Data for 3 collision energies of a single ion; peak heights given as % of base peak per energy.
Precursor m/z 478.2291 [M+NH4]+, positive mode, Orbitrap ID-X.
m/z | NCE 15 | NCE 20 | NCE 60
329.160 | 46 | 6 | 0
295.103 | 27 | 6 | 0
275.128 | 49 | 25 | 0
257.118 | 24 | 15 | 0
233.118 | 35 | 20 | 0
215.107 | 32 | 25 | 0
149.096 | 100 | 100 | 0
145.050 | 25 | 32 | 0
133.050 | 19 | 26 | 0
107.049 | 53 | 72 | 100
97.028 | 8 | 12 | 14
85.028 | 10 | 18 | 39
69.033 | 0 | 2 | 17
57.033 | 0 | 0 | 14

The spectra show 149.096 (C10H13O+) as the strongest signal at low energy, with 107.049 (C7H7O+) taking its place at high energy.
{"fragments": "329.160 C16H25O7+; 295.103 C11H19O9+; 275.128 C16H19O4+; 257.118 C16H17O3+; 233.118 C14H17O3+; 215.107 C14H15O2+; 149.096 C10H13O+; 145.050 C6H9O4+", "formula": "C21H32O11", "name": "6''-Arabinosylrhododendrin", "smiles": "CC(CCc1ccc(O)cc1)OC1OC(COC2OC(CO)C(O)C2O)C(O)C(O)C1O", "reported_from": "Betula platyphylla, Betula pendula"}
